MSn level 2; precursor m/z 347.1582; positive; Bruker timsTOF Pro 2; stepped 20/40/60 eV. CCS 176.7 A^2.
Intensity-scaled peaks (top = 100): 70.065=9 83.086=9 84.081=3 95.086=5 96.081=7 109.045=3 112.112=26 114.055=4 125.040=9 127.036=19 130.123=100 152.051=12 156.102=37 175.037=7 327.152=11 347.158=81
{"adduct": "[M+H]+", "neutral_mass": "346.1504", "precursor_ion": "C16H22F3N2O3+", "formula": "C16H21F3N2O3", "smiles": "O=C(NCc1c(F)cccc1OC(F)F)N1CCC(C)(CO)CC1"}
